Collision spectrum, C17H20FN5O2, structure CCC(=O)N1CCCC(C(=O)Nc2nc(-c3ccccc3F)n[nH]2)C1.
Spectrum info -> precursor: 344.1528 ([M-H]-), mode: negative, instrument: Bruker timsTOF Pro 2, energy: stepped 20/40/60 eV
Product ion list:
177.0585 = 0.878, 203.0377 = 0.116, 259.1016 = 0.026
271.1006 = 0.140, 288.1280 = 0.064, 344.1533 = 1.000
CCS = 189.1
